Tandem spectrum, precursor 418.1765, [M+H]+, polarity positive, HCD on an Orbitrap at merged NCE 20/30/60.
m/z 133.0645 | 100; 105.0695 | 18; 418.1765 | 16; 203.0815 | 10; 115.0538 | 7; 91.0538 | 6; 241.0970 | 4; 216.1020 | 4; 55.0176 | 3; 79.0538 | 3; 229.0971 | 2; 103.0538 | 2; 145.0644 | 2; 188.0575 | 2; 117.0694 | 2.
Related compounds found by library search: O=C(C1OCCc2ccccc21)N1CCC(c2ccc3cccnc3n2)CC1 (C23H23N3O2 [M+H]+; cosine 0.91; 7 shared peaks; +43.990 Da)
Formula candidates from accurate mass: C24H23N3O4 (+0.9 ppm), C21H24FN3O5 (-1.9 ppm), C18H32N3O2PS2 (+4.5 ppm), C17H20FN9O3 (+4.6 ppm), C9H21F6N9O3 (+5.0 ppm); 66 CHNOPSFCl formulas within 5 ppm
Elemental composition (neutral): C24H23N3O4
Can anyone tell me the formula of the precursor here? C24H24N3O4+
Compound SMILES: COc1ccccc1-c1ccc(=O)n(C2CN(C(=O)C3OCCc4ccccc43)C2)n1
